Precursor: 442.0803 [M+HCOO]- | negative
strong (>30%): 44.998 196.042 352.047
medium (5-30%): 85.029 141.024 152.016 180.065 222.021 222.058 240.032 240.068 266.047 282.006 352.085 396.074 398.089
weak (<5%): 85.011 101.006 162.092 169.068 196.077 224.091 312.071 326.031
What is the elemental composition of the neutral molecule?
C17H19NO8S
MS2 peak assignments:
398.089 C17H20NO8S-, 240.032 C10H10NO4S-, 222.058 C11H12NO2S-, 196.042 C9H10NO2S-, 44.998 CHO2-
Based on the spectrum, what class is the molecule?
Amino acids, peptides, and analogues
SMILES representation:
CC(O)C1C(=O)N2C(C(=O)OCc3oc(=O)oc3C)=C(C3CCCO3)SC12
Instrument:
Orbitrap ID-X
Energy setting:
NCE 15%
